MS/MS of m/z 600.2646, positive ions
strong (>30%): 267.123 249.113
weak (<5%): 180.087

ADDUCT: [M+NH4]+
NEUTRAL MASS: 582.2312
FORMULA: C28H38O13
SMILES: COc1cc(C2c3cc(OC)c(OC4OC(CO)C(O)C(O)C4O)c(OC)c3CC(CO)C2CO)cc(OC)c1O
INSTRUMENT: Orbitrap ID-X
COLLISION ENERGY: NCE 15
